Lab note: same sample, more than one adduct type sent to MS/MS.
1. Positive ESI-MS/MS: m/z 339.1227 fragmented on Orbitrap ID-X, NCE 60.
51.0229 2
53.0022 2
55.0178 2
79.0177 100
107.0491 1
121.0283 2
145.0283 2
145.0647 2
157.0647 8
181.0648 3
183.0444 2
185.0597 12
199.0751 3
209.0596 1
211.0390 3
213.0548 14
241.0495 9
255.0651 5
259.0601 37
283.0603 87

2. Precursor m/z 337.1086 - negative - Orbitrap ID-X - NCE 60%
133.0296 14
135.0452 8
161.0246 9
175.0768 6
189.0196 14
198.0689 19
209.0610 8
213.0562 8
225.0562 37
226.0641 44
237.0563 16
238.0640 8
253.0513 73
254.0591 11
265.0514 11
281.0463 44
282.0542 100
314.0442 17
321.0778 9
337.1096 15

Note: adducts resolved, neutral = 338.1154 from 339.1227 as [M+H]+, 338.1159 from 337.1086 as [M-H]-.
{"formula": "C20H18O5", "fragments": "from the [M+H]+ precursor, 283.0603 C16H11O5+; 255.0651 C15H11O4+; 241.0495 C14H9O4+; 213.0548 C13H9O3+; 185.0597 C12H9O2+", "class": "Phenylpropanoids and polyketides > Isoflavonoids", "smiles": "c1(-c2coc3c(CC=C(C)C)c(O)cc(O)c3c2=O)ccc(O)cc1", "name": "Lupiwighteone"}
